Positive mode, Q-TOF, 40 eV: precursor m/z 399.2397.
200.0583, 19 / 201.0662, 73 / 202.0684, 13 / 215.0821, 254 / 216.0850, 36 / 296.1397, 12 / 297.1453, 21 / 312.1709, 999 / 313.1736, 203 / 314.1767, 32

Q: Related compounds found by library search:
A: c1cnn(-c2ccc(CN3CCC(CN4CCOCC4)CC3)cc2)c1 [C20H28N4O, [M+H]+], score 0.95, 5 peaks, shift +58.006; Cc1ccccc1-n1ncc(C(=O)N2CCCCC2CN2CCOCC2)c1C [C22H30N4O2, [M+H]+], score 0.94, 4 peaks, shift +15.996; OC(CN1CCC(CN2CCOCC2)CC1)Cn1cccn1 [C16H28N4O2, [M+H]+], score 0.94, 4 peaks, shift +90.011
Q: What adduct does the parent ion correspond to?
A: [M+H]+
Q: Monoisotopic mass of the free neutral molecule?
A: 398.2318
Q: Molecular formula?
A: C22H30N4O3
Q: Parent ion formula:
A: C22H31N4O3+
Q: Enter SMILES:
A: COc1ccccc1-n1ncc(C(=O)N2CCCCC2CN2CCOCC2)c1C
